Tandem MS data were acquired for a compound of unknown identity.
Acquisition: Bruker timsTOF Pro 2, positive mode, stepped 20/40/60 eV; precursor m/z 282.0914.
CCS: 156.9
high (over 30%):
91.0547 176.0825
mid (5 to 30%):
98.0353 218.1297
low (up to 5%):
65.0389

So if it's [M+H]+, the molecule itself is 282.0914 - 1.0073 = 281.0841 Da.
How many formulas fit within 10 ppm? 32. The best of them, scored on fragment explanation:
C9H16FN3O4S -1.5 ppm, 100%
C12H15N3O3S +2.5 ppm, 100%
C10H20NO4PS -3.4 ppm, 100%
Fragment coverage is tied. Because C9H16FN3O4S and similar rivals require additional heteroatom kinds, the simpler C12H15N3O3S is chosen (+2.5 ppm; RDBE 7).
How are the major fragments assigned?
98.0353 C3H4N3O+, loss of C9H12O2S
91.0547 C7H7+, loss of C5H9N3O3S; benzyl/tropylium
The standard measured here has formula C12H15N3O3S and structure CCCn1c(O)nnc1S(=O)(=O)Cc1ccccc1.
